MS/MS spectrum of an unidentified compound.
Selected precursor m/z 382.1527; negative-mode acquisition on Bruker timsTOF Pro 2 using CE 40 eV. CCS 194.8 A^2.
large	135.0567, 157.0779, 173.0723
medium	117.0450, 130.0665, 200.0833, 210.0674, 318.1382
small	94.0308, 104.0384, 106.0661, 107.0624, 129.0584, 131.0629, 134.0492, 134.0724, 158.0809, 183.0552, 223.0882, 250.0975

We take [M+HCOO]-, so the intact neutral weighs 382.1527 - 44.9982 = 337.1545 Da.
Taking C18H19N5O2 from the 38 candidates at 10 ppm (+1.8 ppm error, RDBE 12).
Assigned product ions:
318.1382 C18H16N5O-, loss of CH4O3
210.0674 C12H8N3O-, loss of C7H12N2O3
200.0833 C11H10N3O-, loss of C8H10N2O3
173.0723 C10H9N2O-, loss of C9H11N3O3
157.0779 C10H9N2-, loss of C9H11N3O4
135.0567 C7H7N2O-, loss of C12H13N3O3
117.0450 C7H5N2-, loss of C12H15N3O4
Conclusion: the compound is Cc1ccccc1-n1cc(C(=O)NC2CC(O)C2n2cccn2)cn1, formula C18H19N5O2.
